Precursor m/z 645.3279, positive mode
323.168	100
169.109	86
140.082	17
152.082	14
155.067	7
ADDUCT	[2M+H]+
FORMULA	C16H20F2N4O
GROUPS	secondary amine, benzene ring, aryl fluoride
SMILES	CC(C)(NCc1nnc2n1CCOCC2)c1ccc(F)c(F)c1
NAME	[2-(3,4-difluorophenyl)propan-2-yl]({5H,6H,8H,9H-[1,2,4]triazolo[4,3-d][1,4]oxazepin-3-yl}methyl)amine
INSTRUMENT	Bruker timsTOF Pro 2
COLLISION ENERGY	stepped 20/40/60 eV
CCS	235.7
